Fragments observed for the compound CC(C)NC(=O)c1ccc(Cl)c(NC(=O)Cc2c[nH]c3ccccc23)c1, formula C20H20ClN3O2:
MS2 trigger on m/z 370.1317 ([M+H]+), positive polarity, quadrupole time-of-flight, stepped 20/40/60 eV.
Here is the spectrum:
103.055,"5"
128.027,"4" <C6H7ClN+>
130.066,"100" <C9H8N+>
213.080,"10" <C10H14ClN2O+>
219.092,"4" <C15H11N2+>
220.099,"3" <C15H12N2+>
247.087,"4" <C16H11N2O+>
275.082,"8" <C17H11N2O2+>
311.059,"18" <C17H12ClN2O2+>
370.132,"13" <C20H21ClN3O2+>
CCS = 193.2
